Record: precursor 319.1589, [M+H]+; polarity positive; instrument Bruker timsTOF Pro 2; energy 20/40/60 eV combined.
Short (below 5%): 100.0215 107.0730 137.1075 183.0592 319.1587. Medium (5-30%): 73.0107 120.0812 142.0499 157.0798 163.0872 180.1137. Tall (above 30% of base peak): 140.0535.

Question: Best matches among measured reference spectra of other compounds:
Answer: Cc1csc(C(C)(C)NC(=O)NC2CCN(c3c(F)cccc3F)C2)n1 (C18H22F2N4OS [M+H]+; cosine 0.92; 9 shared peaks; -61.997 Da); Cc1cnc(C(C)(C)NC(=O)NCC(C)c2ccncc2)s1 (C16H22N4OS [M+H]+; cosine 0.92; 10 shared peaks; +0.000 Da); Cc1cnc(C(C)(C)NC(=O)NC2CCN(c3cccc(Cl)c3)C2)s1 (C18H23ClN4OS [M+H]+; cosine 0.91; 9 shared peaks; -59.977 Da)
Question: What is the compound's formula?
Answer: C16H22N4OS
Question: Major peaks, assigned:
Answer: 180.1137 C9H14N3O+; 163.0872 C9H11N2O+; 140.0535 C7H10NS+
Question: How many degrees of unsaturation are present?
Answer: 8
Question: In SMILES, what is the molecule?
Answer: Cc1ccc(CCNC(=O)NC(C)(C)c2ncc(C)s2)cn1
